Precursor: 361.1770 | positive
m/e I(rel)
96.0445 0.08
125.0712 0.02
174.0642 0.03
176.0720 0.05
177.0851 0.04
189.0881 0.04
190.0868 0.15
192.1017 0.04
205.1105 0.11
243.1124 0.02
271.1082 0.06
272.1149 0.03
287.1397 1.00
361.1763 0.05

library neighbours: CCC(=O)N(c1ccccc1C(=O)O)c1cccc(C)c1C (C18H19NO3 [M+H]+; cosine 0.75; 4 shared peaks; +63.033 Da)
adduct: [M+H]+
neutral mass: 360.1685
formula: C19H24N2O5
smiles: c1c(CN2CCc3cc(OC)c(OC)cc3C2CC(=O)OC)noc1C
instrument: Bruker timsTOF Pro 2
collision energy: stepped 20/40/60 eV
ccs: 188.5
